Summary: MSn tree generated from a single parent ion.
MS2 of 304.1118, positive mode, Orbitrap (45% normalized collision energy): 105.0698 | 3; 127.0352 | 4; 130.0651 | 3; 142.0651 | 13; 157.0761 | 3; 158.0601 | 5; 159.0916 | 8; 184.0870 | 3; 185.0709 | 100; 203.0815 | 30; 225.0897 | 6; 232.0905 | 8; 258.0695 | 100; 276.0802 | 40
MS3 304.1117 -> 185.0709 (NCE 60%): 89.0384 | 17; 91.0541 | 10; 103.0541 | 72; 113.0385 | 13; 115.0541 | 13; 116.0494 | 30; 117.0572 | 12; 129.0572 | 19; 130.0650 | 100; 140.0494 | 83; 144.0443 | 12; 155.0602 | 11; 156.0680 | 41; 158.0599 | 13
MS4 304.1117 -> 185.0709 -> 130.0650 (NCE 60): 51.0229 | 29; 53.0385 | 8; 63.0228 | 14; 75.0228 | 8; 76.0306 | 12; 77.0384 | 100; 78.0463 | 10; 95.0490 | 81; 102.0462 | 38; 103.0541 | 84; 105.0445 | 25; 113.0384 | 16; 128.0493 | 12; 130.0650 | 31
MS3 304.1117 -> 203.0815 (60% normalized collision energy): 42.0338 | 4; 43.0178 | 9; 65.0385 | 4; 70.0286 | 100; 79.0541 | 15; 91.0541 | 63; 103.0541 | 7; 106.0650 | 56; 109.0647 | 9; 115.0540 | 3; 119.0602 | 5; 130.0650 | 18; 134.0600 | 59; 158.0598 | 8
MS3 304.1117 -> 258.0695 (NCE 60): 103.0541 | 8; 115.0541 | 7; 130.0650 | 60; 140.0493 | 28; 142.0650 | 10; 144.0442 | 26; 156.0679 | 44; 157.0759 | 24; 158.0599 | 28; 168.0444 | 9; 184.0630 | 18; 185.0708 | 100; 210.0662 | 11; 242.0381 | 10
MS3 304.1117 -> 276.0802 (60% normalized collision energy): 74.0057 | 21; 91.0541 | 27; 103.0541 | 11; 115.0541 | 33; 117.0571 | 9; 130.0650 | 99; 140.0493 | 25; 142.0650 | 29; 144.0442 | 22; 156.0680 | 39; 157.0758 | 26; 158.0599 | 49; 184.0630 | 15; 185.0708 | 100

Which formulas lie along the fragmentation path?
C15H18N3O2S+ -(C2H6O)-> C13H12N3OS+
C15H18N3O2S+ -(C2H4)-> C13H14N3O2S+
Q: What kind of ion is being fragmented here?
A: [M+H]+
Q: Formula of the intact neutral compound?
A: C15H17N3O2S
Q: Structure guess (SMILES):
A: CCOC(=O)c1cnc(SC)nc1Nc1ccccc1C
